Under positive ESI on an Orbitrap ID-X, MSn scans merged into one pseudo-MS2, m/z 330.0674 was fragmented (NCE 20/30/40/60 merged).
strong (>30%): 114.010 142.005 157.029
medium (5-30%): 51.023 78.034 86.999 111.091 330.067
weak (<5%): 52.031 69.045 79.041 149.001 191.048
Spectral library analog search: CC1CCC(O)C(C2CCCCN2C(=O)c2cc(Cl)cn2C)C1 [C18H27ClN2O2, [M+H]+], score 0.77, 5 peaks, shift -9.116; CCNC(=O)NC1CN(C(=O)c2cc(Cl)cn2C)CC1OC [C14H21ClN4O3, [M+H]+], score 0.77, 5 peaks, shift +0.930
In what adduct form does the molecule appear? [M+H]+
Exact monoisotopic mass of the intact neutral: 329.0601
Neutral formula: C13H16ClN3O3S
Which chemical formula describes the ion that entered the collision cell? C13H17ClN3O3S+
What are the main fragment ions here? 142.005 C6H5ClNO+; 114.010 C5H5ClN+; 111.091 C6H11N2+; 78.034 C5H4N+; 69.045 C3H5N2+
Resolved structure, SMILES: COc1ccc(NS(=O)(=O)c2cn(C(C)C)cn2)cc1Cl
